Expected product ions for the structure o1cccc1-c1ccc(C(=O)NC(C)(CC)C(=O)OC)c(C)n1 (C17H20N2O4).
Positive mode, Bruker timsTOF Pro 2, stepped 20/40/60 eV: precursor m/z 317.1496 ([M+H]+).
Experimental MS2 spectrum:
strong (>30%): 158.061 186.055 317.150
medium (5-30%): 103.055 130.066 131.050 257.129
weak (<5%): 77.039 203.082
Collision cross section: 177.3
